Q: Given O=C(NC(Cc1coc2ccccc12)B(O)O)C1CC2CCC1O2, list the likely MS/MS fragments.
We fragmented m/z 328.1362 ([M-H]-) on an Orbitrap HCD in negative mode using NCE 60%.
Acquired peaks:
strong (>30%): 42.9993
medium (5-30%): 136.0572
weak (<5%): 178.0679 159.0620
